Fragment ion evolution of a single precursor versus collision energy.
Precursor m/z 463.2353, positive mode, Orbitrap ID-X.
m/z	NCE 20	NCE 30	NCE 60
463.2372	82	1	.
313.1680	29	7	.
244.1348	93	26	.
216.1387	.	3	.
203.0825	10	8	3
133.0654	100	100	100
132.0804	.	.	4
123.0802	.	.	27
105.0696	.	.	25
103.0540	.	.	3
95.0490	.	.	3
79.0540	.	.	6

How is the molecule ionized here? [M+H]+
Top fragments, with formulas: 244.1348 C15H18NO2+, 133.0654 C9H9O+, 105.0696 C8H9+
Based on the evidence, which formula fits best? C26H30N4O4
Best-matching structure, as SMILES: Cc1cc(C)cc(C(=O)N2CCCC(C(=O)NCc3cccc(C4(C)NC(=O)NC4=O)c3)C2)c1
